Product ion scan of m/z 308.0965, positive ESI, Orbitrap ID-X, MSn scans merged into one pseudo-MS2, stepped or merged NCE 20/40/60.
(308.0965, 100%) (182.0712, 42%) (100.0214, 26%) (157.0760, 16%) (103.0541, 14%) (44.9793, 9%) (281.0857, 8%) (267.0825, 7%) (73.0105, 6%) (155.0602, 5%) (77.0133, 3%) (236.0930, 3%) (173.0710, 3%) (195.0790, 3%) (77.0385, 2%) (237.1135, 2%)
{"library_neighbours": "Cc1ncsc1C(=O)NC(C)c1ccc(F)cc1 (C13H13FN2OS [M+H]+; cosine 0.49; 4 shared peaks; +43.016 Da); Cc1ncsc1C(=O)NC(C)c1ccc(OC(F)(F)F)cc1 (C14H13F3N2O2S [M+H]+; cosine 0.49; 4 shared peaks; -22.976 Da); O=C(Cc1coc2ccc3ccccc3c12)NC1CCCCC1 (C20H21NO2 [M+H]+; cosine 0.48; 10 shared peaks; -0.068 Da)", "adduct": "[M+H]+", "candidate_formulas": "C16H13N5S (+0.2 ppm), C12H18FNO5S (+0.8 ppm), C9H16F3NO7 (+4.4 ppm), C14H20Cl2FNO (-4.5 ppm); 22 CHNOPSFCl formulas within 5 ppm", "formula": "C16H13N5S", "precursor_ion": "C16H14N5S+", "diagnostic_ions": "77.0385 = phenyl", "smiles": "Cc1csc(-c2c(N)nn3c(-c4ccccc4)ccnc23)n1"}
